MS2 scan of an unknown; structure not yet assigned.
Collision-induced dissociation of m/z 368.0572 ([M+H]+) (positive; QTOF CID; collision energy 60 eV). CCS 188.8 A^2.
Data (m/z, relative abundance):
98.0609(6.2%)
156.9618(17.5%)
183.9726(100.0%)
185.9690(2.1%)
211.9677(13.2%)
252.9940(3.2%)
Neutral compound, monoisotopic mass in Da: 367.0490
What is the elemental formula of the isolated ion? C16H16Cl2N3O3+
Fragment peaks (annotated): 211.9677 C9H4Cl2NO+, 183.9726 C8H4Cl2N+, 98.0609 C5H8NO+
Note: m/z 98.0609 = C5H8NO+
Mass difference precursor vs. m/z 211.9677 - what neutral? C7H12N2O2
State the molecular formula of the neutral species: C16H15Cl2N3O3
Double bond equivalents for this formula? 10
Does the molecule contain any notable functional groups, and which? amide, lactam, benzene ring, aryl chloride
Enter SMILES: Clc1cc(-c2nc(C(=O)NC3CCN(C)C3=O)c(C)o2)ccc1Cl
